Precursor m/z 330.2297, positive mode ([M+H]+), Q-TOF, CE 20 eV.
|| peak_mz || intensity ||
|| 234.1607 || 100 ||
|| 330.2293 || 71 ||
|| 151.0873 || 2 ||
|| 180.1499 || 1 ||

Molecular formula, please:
C18H27N5O
Fragment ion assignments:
234.1607 C13H20N3O+
Resolved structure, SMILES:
Cc1cc(C)n(CC2CCCN2C(=O)c2cc(CC(C)C)n[nH]2)n1
